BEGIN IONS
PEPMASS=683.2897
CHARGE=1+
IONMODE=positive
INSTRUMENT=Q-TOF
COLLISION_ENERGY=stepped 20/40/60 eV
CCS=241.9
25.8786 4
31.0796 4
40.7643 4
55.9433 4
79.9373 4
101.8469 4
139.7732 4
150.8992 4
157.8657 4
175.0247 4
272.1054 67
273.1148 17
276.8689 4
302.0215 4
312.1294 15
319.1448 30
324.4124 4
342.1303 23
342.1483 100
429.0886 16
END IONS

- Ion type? [2M+H]+
- Identify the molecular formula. C15H23N3O4S
- SMILES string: COc1cncc(S(=O)(=O)N2CCCN(C(=O)C(C)C)CC2)c1
